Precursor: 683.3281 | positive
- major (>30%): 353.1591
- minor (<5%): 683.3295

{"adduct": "[2M+Na]+", "neutral_mass": "330.1692", "formula": "C17H22N4O3", "precursor_ion": "C34H44N8NaO6+", "instrument": "Bruker timsTOF Pro 2", "collision_energy": "stepped 20/40/60 eV", "ccs": "270.4"}
